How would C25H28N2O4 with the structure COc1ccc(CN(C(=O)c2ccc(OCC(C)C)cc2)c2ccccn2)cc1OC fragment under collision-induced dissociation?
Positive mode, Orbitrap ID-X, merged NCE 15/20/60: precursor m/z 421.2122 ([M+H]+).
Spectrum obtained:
+ ≤ 5 % at m/z 108.0568 [C7H8O+]; 91.0540 [C7H7+]; 135.0441 [C8H7O2+]; 136.0520 [C8H8O2+].
++ 5–30 % at m/z 107.0490 [C7H7O+]; 121.0396 [C6H5N2O+].
+++ > 30 % at m/z 151.0753 [C9H11O2+].
